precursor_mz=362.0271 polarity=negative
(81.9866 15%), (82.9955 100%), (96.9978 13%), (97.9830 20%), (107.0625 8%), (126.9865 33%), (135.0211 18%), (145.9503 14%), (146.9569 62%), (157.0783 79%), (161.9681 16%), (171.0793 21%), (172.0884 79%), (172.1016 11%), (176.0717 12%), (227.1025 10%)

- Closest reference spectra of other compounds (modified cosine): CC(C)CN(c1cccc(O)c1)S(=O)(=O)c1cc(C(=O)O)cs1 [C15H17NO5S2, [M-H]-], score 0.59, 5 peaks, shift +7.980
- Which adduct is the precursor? [M-H]-
- Neutral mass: 363.0347
- Proposed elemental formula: C15H13N3O4S2
- Degree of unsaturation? 11
- Assigned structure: c1(S(=O)(=O)Nc2cc(C)n(-c3ccccc3)n2)ccc(C(=O)O)s1
- Instrument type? Bruker timsTOF Pro 2
- CE: 40 eV
- CCS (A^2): 246.3
